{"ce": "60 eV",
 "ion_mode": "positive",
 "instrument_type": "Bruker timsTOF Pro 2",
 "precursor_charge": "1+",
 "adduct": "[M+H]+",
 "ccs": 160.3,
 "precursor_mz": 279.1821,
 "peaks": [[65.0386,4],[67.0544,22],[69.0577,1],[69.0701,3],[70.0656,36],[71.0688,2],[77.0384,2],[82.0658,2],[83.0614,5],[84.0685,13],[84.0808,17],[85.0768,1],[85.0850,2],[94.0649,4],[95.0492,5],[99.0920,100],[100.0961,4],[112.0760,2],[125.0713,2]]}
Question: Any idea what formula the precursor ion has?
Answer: C14H23N4O2+
Question: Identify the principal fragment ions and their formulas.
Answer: 99.0920 C5H11N2+, 84.0808 C5H10N+, 84.0685 C4H8N2+, 70.0656 C4H8N+, 67.0544 C5H7+
Question: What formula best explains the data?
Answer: C14H22N4O2
Question: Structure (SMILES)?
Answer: N1(C(=O)C2CCCC2N)CCN(Cc2ccon2)CC1
